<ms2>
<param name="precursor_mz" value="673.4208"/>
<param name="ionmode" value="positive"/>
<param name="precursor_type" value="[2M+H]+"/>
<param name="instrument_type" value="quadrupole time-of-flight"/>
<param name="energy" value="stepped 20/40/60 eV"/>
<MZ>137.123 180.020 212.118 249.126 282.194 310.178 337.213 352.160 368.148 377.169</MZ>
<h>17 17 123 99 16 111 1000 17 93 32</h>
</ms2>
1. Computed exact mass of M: 336.2062
2. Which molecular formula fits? C19H24N6
3. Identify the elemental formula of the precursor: C38H49N12+
4. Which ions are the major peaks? 337.213 C19H25N6+; 212.118 C13H14N3+
5. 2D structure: Cc1cccc2c(N3CCCC3c3nncn3CC(C)C)ncnc12
6. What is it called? 8-methyl-4-{2-[4-(2-methylpropyl)-4H-1,2,4-triazol-3-yl]pyrrolidin-1-yl}quinazoline
